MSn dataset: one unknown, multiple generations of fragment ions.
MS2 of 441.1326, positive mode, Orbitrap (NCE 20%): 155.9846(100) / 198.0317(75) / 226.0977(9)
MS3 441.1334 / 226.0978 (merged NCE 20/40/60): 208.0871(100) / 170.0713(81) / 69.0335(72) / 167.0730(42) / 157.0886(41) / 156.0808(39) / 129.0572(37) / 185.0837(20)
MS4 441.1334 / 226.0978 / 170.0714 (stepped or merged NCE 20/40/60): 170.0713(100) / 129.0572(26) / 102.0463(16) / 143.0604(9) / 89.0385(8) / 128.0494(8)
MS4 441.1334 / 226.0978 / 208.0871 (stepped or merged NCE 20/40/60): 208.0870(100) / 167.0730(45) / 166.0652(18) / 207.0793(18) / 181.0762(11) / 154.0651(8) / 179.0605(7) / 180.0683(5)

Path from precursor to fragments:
C22H22ClN4O4+, minus C9H10ClNO3 gives C13H12N3O+, minus C3H4O gives C10H8N3+
C22H22ClN4O4+, minus C9H10ClNO3 gives C13H12N3O+, minus H2O gives C13H10N3+
adduct: [M+H]+
formula: C22H21ClN4O4
smiles: CC(C)Oc1ncc(-c2nc(-c3cccc4c3ccn4CCCC(=O)O)no2)cc1Cl
